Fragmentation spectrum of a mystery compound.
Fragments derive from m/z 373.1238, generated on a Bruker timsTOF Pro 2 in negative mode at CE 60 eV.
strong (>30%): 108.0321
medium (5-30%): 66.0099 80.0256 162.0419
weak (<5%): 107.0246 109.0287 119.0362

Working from [M-H]-: M = 373.1238 + 1.0073 = 374.1311 Da.
Of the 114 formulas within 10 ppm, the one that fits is C17H16F2N6O2 (+2.1 ppm, RDBE 12).
How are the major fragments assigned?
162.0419 C6H4N5O-, loss of C11H11F2NO
108.0321 C3H2N5-, loss of C14H13F2NO2
66.0099 C2N3-, loss of C15H15F2N3O2
Formula C17H16F2N6O2 - structure n1c[nH]c(-c2noc(CCC(=O)N3CCC(c4c(F)cccc4F)C3)n2)n1.
